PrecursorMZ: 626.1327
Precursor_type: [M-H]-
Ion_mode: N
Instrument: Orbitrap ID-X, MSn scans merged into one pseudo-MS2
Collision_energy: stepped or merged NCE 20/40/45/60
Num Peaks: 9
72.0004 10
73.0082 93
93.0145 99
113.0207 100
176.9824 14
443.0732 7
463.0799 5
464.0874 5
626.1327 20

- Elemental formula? C29H27F2N5O5S2
- Assigned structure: COc1ncc(-c2ccc3nccc(C#CCN4CCN(S(C)(=O)=O)CC4)c3c2)cc1NS(=O)(=O)c1ccc(F)cc1F
